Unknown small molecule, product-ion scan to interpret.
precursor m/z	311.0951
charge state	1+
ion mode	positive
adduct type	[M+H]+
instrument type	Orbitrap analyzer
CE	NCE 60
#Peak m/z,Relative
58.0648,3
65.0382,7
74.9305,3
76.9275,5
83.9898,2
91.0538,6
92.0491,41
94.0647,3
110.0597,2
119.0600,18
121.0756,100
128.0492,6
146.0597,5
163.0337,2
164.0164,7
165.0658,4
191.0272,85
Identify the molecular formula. C16H14N4OS
Structure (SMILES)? Cc1cccc2sc(NC(=O)c3cc4c(nn3)CCC4)nc12
